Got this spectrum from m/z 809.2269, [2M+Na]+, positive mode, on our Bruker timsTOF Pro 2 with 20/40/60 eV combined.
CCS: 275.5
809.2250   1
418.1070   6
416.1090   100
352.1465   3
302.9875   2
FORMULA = C18H23N3O3S2
PRECURSOR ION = C36H46N6NaO6S4+
